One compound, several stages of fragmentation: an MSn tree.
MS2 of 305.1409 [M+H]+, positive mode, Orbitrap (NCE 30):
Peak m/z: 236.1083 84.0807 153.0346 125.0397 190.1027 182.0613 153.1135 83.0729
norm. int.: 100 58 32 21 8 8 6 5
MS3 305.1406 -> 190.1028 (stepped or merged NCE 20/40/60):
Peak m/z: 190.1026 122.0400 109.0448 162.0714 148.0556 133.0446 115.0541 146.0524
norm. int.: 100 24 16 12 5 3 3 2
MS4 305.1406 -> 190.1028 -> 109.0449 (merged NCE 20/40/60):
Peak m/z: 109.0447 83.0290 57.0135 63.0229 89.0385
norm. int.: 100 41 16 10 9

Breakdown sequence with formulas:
C15H18FN4O2+ -(C3H5N3O2)-> C12H13FN+ -(C5H7N)-> C7H6F+
Formula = C15H17FN4O2
Smiles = O=C(O)C(c1ccccc1F)N1CCCC(n2cncn2)C1
